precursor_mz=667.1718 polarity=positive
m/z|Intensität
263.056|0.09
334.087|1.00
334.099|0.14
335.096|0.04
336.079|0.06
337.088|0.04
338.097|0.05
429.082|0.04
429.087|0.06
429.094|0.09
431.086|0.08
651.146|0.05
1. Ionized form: [2M+H]+
2. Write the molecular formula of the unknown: C12H19N3O4S2
3. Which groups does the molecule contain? amide; sulfonamide; thiophene
4. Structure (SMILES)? CC(=O)NCc1ccc(S(=O)(=O)N(C)CC(=O)N(C)C)s1
5. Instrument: Bruker timsTOF Pro 2
6. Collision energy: 20 eV
7. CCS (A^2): 235.4
